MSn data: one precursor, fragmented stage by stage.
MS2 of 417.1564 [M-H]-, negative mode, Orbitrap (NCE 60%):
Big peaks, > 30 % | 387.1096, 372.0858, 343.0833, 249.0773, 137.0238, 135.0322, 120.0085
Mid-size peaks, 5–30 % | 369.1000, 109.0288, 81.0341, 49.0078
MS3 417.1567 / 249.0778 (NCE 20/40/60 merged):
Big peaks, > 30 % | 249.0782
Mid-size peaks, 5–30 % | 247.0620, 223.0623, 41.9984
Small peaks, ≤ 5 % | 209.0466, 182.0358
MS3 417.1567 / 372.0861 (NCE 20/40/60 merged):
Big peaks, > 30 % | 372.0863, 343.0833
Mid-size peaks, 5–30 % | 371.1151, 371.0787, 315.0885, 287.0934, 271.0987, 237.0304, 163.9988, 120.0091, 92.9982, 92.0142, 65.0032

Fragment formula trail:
C23H21N4O4-, minus C9H12O3 gives C14H9N4O-
C23H21N4O4-, minus C3H9 gives C20H12N4O4-
- Formula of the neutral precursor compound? C23H22N4O4
- Structure, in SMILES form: COc1cc(C(=O)Nc2ccc(-c3cn4ccc(C)nc4n3)cc2)cc(OC)c1OC
